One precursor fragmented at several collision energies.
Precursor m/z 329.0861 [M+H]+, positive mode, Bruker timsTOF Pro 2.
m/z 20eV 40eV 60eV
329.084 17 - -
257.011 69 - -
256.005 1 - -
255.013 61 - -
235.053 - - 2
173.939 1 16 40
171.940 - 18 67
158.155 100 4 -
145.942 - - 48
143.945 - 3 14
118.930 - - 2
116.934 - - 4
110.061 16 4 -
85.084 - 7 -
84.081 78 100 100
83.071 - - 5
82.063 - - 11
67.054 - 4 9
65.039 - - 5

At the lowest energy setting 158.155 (C9H20NO+) is the base peak; at the highest, 84.081 (C5H10N+) is.
Candidate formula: C14H21BrN2O2
Structure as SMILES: CC(C)COC1CCN(C(=O)c2cc(Br)c[nH]2)CC1
Chemical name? 1-(4-bromo-1H-pyrrole-2-carbonyl)-4-(2-methylpropoxy)piperidine
